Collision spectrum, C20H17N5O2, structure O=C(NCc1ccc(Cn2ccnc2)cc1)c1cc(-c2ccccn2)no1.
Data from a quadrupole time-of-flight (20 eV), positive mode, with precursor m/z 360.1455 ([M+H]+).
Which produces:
(91.0545,100) (C7H7+);
(360.1455,67) (C20H18N5O2+);
(280.1076,21) (C16H14N3O2+);
(235.0866,20);
(171.0921,12) (C11H11N2+);
(202.0616,12) (C10H8N3O2+);
(159.0921,5) (C10H11N2+);
(177.0662,3);
(207.0918,2)
